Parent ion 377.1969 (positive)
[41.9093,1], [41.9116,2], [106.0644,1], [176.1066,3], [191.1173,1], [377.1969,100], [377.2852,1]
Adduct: [M+H]+
Formula: C22H24N4O2
Precursor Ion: C22H25N4O2+
Smiles: CN(C)c1cccc(CCc2nc(C3CC(=O)N(c4ccccc4)C3)no2)c1
Instrument: Orbitrap ID-X
Collision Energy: 20% (normalized)
